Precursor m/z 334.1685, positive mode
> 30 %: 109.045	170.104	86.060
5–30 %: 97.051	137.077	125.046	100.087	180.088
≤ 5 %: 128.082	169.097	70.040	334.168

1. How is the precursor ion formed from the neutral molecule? [M+H]+
2. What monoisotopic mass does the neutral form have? 333.1601
3. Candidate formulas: C11H23F4N5S (+0.6 ppm), C18H24ClN3O (+1.3 ppm), C16H20FN5O2 (+3.4 ppm), C11H18F3N9 (-7.5 ppm); 35 CHNOPSFCl formulas within 10 ppm
4. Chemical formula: C16H20FN5O2
5. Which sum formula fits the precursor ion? C16H21FN5O2+
6. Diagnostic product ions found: 109.045 = fluorobenzyl
7. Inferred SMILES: CCC(C(=O)Nc1ncn(CC(=O)N(C)C)n1)c1ccc(F)cc1
8. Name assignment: N-{1-[(dimethylcarbamoyl)methyl]-1H-1,2,4-triazol-3-yl}-2-(4-fluorophenyl)butanamide
9. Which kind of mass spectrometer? Bruker timsTOF Pro 2
10. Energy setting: 40 eV
11. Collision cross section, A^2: 185.3
